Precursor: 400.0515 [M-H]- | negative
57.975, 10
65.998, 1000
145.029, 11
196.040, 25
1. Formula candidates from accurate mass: C20H11N5O3S (+1.3 ppm), C15H18Cl2N5O2P (+3.1 ppm), C19H16ClN3O3S (-3.3 ppm), C13H15ClF3N3O6 (-3.4 ppm), C10H19Cl2F2N3O7 (+4.9 ppm); 107 CHNOPSFCl formulas within 5 ppm
2. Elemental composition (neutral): C20H11N5O3S
3. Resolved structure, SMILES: c1ccc2occ(C=C3C(=N)N4N=C(c5ccncc5)SC4=NC3=O)c(=O)c2c1
4. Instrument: Orbitrap ID-X
5. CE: NCE 60%
